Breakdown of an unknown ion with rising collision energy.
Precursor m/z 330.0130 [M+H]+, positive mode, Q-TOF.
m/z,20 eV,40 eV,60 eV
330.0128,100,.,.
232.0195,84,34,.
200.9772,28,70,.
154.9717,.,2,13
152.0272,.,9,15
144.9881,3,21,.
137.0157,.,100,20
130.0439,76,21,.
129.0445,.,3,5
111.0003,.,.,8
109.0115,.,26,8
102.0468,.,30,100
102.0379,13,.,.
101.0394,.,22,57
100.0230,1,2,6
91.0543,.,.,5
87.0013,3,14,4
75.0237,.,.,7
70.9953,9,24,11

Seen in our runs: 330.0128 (C12H13ClN3O2S2+) tops the low-energy scan, 102.0468 (C8H6+) tops the high-energy scan.
- Major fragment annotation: 232.0195 C9H11ClNO2S+, 200.9772 C8H6ClO2S+, 154.9717 C7H4ClS+, 152.0272 C6H6N3S+, 137.0157 C8H6Cl+, 130.0439 C4H8N3S+, 109.0115 C6H5S+, 102.0468 C8H6+
- Neutral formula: C12H12ClN3O2S2
- Inferred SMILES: c1c(Cl)ccc2c1C(N(C)Cc1csnn1)CS2(=O)=O
- Name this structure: 5-chloro-3-{methyl[(1,2,3-thiadiazol-4-yl)methyl]amino}-2,3-dihydro-1lambda6-benzothiophene-1,1-dione
